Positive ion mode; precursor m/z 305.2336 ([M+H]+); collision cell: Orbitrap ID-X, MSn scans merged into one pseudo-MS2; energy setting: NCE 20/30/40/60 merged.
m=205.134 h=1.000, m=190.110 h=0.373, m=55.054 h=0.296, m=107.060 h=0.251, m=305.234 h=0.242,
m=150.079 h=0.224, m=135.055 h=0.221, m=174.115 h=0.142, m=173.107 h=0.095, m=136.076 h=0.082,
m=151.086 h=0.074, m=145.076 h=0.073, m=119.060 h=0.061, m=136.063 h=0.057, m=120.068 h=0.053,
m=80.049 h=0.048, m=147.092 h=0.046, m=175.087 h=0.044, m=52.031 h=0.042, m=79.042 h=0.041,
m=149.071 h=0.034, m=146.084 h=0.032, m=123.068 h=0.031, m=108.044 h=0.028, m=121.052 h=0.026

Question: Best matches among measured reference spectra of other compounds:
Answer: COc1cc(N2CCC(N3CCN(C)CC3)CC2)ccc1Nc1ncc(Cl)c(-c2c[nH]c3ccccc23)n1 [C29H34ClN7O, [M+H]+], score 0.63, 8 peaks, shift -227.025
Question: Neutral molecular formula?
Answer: C17H28N4O
Question: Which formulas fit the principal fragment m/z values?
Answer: 205.134 C12H17N2O+; 190.110 C11H14N2O+; 150.079 C8H10N2O+; 107.060 C6H7N2+; 55.054 C4H7+
Question: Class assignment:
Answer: Organoheterocyclic compounds > Piperidines > Phenylpiperidines
Question: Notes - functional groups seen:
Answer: methoxy; tertiary amine; aniline nitrogen; benzene ring; piperidine; piperazine
Question: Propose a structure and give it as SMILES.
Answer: COc1cc(N2CCC(N3CCN(C)CC3)CC2)ccc1N
